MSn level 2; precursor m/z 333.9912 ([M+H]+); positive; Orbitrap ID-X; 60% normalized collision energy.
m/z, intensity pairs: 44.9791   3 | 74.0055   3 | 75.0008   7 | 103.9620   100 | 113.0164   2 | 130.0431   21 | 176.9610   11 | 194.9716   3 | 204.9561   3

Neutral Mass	332.9846
Precursor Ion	C9H12N5OS4+
Formula	C9H11N5OS4
Groups	amide, thioether
Smiles	CCc1nnc(NC(=O)CSc2nc(SC)ns2)s1
